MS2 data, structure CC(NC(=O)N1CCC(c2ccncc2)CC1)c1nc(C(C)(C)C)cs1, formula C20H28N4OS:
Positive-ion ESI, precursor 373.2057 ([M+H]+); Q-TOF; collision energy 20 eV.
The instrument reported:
moderate (5-30%):
373.206 / 168.085
intense (30-100%):
211.091 / 163.123
CCS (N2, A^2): 198.2
